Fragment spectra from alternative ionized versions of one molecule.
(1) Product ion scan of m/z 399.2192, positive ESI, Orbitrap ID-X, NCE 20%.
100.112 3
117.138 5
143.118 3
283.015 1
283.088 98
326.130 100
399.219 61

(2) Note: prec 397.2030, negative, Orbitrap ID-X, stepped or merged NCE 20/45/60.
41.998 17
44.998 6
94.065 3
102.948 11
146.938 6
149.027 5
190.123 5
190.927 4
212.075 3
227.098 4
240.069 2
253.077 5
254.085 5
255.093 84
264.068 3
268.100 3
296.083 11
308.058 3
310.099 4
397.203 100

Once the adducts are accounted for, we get 398.2119 from 399.2192 as [M+H]+; 398.2103 from 397.2030 as [M-H]-.
formula: C22H27FN4O2
fragments: from the [M+H]+ precursor, 326.130 C18H17FN3O2+, 283.088 C16H12FN2O2+, 117.138 C6H17N2+
smiles: CCN(CC)CCNC(=O)c1c(C)[nH]c(C=C2C(=O)Nc3ccc(F)cc32)c1C
name: Sunitinib
